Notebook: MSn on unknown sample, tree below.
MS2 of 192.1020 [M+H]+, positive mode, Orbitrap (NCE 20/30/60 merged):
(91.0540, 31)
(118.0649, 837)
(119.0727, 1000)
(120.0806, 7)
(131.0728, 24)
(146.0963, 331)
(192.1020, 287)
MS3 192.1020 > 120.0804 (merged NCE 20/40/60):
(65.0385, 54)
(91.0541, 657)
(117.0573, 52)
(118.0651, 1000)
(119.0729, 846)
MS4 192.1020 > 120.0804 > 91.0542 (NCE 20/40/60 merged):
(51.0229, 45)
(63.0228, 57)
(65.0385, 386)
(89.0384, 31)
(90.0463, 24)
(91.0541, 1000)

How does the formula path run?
C11H14NO2+ -(C3H4O2)-> C8H10N+ -(CH3N)-> C7H7+
{"formula": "C11H13NO2", "smiles": "CC(C(=O)O)N1CCc2ccccc21"}
